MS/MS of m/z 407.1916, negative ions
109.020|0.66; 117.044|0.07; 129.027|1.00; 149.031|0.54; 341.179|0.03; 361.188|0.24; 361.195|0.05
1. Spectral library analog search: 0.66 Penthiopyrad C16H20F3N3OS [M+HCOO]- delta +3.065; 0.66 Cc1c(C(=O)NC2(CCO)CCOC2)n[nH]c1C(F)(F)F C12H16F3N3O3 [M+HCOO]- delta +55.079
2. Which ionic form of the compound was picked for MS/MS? [M+HCOO]-
3. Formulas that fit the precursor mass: C18H29ClF2N2O (-0.7 ppm), C16H25F3N4O2 (+1.2 ppm), C18H32ClFN2S (-6.8 ppm), C15H31N4O2PS (+7.9 ppm), C14H27FN6O2S (+9.3 ppm); 45 CHNOPSFCl formulas within 10 ppm
4. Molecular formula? C16H25F3N4O2
5. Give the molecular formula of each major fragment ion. 361.188 C16H24F3N4O2-; 341.179 C16H23F2N4O2-; 129.027 C5H3F2N2-; 109.020 C5H2FN2-
6. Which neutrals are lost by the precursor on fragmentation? CH2O2 (formic acid from the adduct) to 361.188
7. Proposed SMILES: CC(C)CC(CNC(=O)c1cnn(CC(F)(F)F)c1)N1CCOCC1
8. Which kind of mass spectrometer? Bruker timsTOF Pro 2
9. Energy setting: 40 eV
10. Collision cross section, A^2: 194.6
